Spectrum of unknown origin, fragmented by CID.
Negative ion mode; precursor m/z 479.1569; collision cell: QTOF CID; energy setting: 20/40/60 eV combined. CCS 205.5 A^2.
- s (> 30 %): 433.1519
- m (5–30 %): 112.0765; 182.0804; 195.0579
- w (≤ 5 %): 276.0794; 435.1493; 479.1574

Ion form [M+HCOO]-; neutral M computed as 479.1569 - 44.9982 = 434.1587.
Searched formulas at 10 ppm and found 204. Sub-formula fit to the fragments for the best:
C20H26ClF3N2O3 +0.7 ppm, 100%
C19H18F4N8 -0.8 ppm, 100%
C29H20F2N2 -1.7 ppm, 100%
Peak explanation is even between C20H26ClF3N2O3 and C19H18F4N8. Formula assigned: C20H26ClF3N2O3 (+0.7 ppm, RDBE 7).
My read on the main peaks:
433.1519 C20H25ClF3N2O3-, loss of formic acid from the adduct (CH2O2)
195.0579 C11H12ClO-, loss of C10H15F3N2O4
182.0804 C7H11F3NO-, loss of C14H16ClNO4
112.0765 C6H10NO-, loss of C15H17ClF3NO4
Match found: C20H26ClF3N2O3 / CC1(C)CN(C(=O)NCC2(c3cccc(Cl)c3)CCOCC2)CC(C(F)(F)F)O1
